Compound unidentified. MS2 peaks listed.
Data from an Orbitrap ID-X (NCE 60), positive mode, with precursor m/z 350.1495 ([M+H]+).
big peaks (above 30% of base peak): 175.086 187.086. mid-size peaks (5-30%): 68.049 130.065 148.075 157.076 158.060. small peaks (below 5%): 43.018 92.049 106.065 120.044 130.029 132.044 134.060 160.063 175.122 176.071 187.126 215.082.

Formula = C20H19N3O3
Groups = amide, ketone, benzene ring, pyrimidine
Smiles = CCc1nc(OCC(=O)Nc2cccc(C(C)=O)c2)c2ccccc2n1
